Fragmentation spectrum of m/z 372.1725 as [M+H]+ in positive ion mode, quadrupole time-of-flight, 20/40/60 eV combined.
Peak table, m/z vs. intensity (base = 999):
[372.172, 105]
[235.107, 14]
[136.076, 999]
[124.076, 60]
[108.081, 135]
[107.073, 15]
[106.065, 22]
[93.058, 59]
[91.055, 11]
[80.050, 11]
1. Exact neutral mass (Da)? 371.1645
2. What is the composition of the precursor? C20H23FN3O3+
3. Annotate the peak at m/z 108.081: C7H10N+
4. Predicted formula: C20H22FN3O3
5. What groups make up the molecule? amide; lactam; benzene ring; pyridine; aryl fluoride
6. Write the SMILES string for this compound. Cc1cc(C)c(CNC(=O)C2CC(=O)N(c3ccc(C)c(F)c3)C2)c(=O)[nH]1
